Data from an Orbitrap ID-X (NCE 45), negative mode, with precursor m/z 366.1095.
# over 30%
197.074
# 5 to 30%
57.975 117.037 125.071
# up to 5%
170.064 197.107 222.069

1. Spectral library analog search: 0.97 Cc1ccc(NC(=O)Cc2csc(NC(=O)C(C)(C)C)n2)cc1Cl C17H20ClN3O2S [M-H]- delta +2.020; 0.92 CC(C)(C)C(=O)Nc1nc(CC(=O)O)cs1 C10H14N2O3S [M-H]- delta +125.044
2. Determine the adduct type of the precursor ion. [M-H]-
3. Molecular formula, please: C17H19F2N3O2S
4. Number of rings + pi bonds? 9
5. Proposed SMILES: CC(C)(C)C(=O)Nc1nc(CC(=O)NCc2c(F)cccc2F)cs1
